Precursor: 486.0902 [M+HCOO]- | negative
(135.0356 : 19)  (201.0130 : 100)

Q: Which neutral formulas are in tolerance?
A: C15H20ClN9OS2 (-0.2 ppm), C18H21FN3O5PS (-0.8 ppm), C19H21ClFN3O4S (-1.2 ppm), C13H21F5N3O4PS (+2.1 ppm), C14H30Cl2NO6PS (+2.6 ppm); 145 CHNOPSFCl formulas within 5 ppm
Q: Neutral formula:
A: C19H21ClFN3O4S
Q: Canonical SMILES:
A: CN1c2ccc(F)cc2N(CCNC(=O)C(C)(C)Oc2ccc(Cl)cc2)S1(=O)=O
Q: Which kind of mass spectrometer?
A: Orbitrap ID-X
Q: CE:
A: 60% (normalized)
